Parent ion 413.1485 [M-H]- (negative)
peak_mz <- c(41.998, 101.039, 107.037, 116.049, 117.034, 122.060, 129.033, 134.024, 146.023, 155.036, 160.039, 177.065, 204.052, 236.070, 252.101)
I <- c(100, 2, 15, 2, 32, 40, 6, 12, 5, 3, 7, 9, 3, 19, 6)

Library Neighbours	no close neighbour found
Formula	C25H22N2O4
Fragments	122.060 C7H8NO-, 117.034 C8H5O-, 41.998 CNO-
Groups	amide; methoxy; benzene ring; furan
Smiles	COc1cccc(NC(=O)C(Cc2ccccc2)NC(=O)c2cc3ccccc3o2)c1
Name	EiM08-08779
Instrument	Orbitrap ID-X
Collision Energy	NCE 60
